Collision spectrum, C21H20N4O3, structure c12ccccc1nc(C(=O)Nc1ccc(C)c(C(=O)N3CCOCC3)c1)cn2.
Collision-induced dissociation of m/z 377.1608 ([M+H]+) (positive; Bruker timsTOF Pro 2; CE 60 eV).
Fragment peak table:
peak | mz | abundance
1 | 129.0451 | 100.0
2 | 235.0867 | 44.9
3 | 102.0342 | 39.0
4 | 132.0447 | 5.9
5 | 207.0908 | 5.2
6 | 192.0688 | 4.8
7 | 160.0391 | 4.6
8 | 234.1024 | 3.4
9 | 75.0227 | 3.4
10 | 180.0806 | 3.2
11 | 89.0386 | 3.0
12 | 191.0718 | 2.1
